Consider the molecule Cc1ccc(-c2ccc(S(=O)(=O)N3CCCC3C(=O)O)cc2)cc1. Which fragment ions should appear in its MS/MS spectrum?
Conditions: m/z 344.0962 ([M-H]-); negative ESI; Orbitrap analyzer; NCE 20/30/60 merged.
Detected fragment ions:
Mass  abundance  assignment
63.9618  5  O2S-
167.0858  44  C13H11-
183.0805  13
231.0481  100  C13H11O2S-
344.0976  21
